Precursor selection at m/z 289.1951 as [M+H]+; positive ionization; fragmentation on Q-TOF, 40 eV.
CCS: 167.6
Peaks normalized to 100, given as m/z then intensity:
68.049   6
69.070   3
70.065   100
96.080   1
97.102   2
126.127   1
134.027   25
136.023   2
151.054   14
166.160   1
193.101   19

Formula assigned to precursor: C14H29N2O2S+
What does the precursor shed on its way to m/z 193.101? C7H12
Hallmark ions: 70.065 = pyrrolinium (proline/pyrrolidine immonium)
From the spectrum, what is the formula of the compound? C14H28N2O2S
What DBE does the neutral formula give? 2
Translate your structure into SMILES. C=CCC(C)C(C)N1CCC(S(=O)(=O)NC(C)C)C1
